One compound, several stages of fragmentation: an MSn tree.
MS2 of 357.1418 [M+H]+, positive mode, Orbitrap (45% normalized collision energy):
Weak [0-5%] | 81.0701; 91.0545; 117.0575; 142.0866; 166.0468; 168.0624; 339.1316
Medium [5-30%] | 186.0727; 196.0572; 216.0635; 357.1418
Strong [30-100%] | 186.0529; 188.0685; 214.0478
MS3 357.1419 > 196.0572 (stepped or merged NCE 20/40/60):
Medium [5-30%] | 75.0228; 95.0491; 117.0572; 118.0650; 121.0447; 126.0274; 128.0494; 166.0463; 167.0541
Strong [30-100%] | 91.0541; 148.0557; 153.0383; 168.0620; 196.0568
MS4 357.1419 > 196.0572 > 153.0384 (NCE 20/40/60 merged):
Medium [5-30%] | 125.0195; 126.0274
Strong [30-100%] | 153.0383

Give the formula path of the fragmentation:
C17H20F3N2O3+ -(C7H12FNO2)-> C10H8F2NO+ -(C2H3O)-> C8H5F2N+
{"formula": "C17H19F3N2O3", "smiles": "O=C(O)CC1CCCN(C(=O)c2cc(C3CC3)nc(C(F)(F)F)c2)C1", "name": "2-{1-[2-cyclopropyl-6-(trifluoromethyl)pyridine-4-carbonyl]piperidin-3-yl}acetic acid"}
